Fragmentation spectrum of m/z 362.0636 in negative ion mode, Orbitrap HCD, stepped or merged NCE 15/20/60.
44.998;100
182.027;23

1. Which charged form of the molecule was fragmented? [M+HCOO]-
2. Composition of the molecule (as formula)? C15H15N3OS2
3. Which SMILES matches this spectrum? O=C(Cc1cccs1)NCCn1ccc(-c2ccsc2)n1
